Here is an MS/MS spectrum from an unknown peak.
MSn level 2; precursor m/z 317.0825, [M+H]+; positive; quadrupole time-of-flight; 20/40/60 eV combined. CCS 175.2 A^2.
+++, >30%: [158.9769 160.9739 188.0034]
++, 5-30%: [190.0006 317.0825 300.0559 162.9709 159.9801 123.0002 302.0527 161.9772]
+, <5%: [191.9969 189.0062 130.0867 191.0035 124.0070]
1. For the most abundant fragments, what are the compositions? 300.0559 C14H16Cl2NO2+, 188.0034 C8H8Cl2N+, 158.9769 C7H5Cl2+, 130.0867 C6H12NO2+, 123.0002 C7H4Cl+
2. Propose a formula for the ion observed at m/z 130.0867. C6H12NO2+
3. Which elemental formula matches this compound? C14H18Cl2N2O2
4. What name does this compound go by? 4-({[(3,5-dichlorophenyl)methyl]amino}methyl)oxane-4-carboxamide
5. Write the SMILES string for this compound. NC(=O)C1(CNCc2cc(Cl)cc(Cl)c2)CCOCC1
